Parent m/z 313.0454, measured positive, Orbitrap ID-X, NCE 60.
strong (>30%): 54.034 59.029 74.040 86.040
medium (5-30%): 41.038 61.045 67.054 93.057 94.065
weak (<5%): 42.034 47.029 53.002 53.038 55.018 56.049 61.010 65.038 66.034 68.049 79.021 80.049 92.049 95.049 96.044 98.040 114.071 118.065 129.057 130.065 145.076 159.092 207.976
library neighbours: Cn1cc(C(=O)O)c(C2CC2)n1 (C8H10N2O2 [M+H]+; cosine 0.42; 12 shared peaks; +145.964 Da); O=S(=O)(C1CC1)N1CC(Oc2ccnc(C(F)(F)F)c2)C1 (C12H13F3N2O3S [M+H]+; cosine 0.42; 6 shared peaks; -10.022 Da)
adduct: [M+H]+
formula: C12H14BrFN4
smiles: FCCCNCc1cn(-c2ccccc2Br)nn1
